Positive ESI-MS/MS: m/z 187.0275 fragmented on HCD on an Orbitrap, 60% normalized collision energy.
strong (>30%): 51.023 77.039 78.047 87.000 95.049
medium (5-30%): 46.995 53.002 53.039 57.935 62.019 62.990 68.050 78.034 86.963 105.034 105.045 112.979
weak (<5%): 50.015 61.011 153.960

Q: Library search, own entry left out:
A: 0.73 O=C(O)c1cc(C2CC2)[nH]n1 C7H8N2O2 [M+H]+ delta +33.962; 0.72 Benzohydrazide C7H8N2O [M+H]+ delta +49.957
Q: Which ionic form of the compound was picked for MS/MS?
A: [M+H]+
Q: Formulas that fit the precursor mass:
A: C4H8ClFN2O3 (-2.8 ppm), C7H7ClN2O2 (+3.3 ppm), C6H7N2O3P (+4.3 ppm), C5H6N4O2S (-5.0 ppm)
Q: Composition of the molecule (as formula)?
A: C7H7ClN2O2
Q: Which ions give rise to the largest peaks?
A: 105.045 C6H5N2+
Q: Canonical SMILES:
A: O=C(O)c1n[nH]c(C2CC2)c1Cl
